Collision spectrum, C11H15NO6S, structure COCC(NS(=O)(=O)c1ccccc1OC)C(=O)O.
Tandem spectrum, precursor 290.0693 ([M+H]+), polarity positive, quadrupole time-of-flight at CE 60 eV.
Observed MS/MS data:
91.055:34[C7H7+] 93.033:39[C6H5O+] 117.072:36 121.030:100 121.066:46 159.079:32
Ion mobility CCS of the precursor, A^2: 166.3
